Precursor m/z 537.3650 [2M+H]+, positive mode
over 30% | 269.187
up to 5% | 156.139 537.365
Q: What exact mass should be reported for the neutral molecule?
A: 268.1787
Q: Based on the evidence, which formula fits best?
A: C14H24N2O3
Q: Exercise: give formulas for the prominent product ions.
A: 269.187 C14H25N2O3+
Q: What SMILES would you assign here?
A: CCCC1(CO)CCN(C(=O)C2CN(C(C)=O)C2)C1
Q: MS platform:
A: Bruker timsTOF Pro 2
Q: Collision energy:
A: 20 eV
Q: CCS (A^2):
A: 221.9
